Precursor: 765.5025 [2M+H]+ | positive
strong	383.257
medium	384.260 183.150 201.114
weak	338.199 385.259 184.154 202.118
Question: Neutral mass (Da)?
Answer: 382.2481
Question: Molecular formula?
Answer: C21H30N6O
Question: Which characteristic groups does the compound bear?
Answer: tertiary amine; urea; benzene ring
Question: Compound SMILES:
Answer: CN(C)CC1(CNC(=O)N2CCn3c(nnc3-c3ccccc3)C2)CCCC1
Question: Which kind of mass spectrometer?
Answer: Bruker timsTOF Pro 2
Question: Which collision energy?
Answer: 20/40/60 eV combined
Question: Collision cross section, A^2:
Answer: 275.2
